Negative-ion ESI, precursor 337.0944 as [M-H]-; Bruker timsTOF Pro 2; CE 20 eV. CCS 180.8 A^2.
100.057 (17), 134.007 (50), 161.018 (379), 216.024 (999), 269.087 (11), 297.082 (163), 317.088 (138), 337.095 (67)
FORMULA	C15H16F2N4OS
FRAGMENTS	317.088 C15H14FN4OS-; 297.082 C15H13N4OS-; 216.024 C10H6N3OS-; 161.018 C8H5N2S-
NEUTRAL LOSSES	FH (hydrogen fluoride) to 317.088
GROUPS	urea; pyridine; pyrrolidine; thiazole
SMILES	O=C(NCc1nc(-c2ccncc2)cs1)N1CCCC1C(F)F
